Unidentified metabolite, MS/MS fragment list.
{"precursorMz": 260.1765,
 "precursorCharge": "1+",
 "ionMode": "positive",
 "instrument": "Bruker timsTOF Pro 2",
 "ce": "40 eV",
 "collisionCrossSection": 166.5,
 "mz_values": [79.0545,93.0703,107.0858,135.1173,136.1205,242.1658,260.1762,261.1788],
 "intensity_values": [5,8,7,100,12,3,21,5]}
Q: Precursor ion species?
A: [M+H]+
Q: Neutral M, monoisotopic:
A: 259.1685
Q: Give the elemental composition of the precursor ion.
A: C15H22N3O+
Q: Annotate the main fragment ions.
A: 242.1658 C15H20N3+; 135.1173 C10H15+; 107.0858 C8H11+; 93.0703 C7H9+; 79.0545 C6H7+
Q: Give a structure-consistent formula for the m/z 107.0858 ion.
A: C8H11+
Q: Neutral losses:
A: H2O (water) to 242.1658
Q: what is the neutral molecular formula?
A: C15H21N3O
Q: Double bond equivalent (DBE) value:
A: 7
Q: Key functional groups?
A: amide, pyrazole
Q: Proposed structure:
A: Cc1cc(NC(=O)C23CC4CC(CC(C4)C2)C3)[nH]n1
Q: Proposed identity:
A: N-(3-methyl-1H-pyrazol-5-yl)adamantane-1-carboxamide
